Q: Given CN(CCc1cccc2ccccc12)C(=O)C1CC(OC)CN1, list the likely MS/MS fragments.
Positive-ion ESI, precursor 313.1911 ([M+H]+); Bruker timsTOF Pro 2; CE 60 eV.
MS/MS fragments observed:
68.0496[999] <C4H6N+>,
100.0760[156] <C5H10NO+>,
115.0544[114],
127.0545[115] <C10H7+>,
129.0698[140] <C10H9+>,
153.0703[302] <C12H9+>,
154.0770[184] <C12H10+>,
155.0859[614] <C12H11+>
CCS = 167.9
